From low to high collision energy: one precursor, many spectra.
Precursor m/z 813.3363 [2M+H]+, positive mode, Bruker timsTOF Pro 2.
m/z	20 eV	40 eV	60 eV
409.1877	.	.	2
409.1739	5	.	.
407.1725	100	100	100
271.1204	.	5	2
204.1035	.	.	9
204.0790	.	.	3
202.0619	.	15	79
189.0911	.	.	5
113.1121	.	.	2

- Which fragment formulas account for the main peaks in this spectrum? 202.0619 C10H8N3O2+
- Top-ranked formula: C22H22N4O4
- Give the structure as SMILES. C1CCC(c2cccc3c2OCCO3)N1C(=O)c1ccc(=O)n(-c2cnn(C)c2)c1
